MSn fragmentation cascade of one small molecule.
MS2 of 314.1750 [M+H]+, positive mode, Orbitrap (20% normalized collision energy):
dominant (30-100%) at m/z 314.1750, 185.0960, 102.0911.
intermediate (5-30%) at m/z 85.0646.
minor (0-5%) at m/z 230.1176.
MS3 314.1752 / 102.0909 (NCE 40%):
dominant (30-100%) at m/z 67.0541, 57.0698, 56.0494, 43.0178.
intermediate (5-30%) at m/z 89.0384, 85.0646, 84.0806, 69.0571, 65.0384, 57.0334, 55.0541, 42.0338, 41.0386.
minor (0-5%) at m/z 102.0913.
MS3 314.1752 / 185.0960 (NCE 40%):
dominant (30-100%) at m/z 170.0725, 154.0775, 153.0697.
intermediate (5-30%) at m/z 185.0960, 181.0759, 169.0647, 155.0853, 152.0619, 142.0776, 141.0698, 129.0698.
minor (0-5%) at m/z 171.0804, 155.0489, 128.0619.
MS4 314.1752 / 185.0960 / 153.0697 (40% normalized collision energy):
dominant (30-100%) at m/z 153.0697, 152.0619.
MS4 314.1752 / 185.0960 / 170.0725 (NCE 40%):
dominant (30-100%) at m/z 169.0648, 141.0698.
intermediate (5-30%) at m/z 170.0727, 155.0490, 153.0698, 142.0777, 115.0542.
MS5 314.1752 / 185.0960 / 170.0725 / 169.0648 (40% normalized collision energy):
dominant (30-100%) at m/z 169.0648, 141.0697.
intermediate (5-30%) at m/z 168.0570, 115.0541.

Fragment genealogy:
C19H24NO3+, minus C14H12O2 gives C5H12NO+
C19H24NO3+, minus C6H11NO2 gives C13H13O+, minus CH4O gives C12H9+
C19H24NO3+, minus C6H11NO2 gives C13H13O+, minus CH3 gives C12H10O+, minus H gives C12H9O+
Assigned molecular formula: C19H23NO3. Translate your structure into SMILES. COc1ccc2cc(C(C)C(=O)NCC3CCCO3)ccc2c1.
